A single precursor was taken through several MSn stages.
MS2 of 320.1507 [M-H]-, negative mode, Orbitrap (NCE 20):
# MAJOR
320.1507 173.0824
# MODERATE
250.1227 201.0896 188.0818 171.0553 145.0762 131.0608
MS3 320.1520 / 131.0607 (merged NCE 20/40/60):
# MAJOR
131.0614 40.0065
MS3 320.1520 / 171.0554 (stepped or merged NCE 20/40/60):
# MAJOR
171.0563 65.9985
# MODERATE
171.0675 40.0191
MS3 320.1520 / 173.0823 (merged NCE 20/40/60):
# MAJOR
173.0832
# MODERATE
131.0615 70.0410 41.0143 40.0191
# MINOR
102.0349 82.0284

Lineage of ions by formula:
C18H18N5O-, minus C8H11N3 gives C10H7N2O-
C18H18N5O-, minus C9H9NO gives C9H9N4-
Formula	C18H19N5O
Smiles	Cc1ccc(NC(=O)c2nnn(Cc3ccccc3)c2N)cc1C
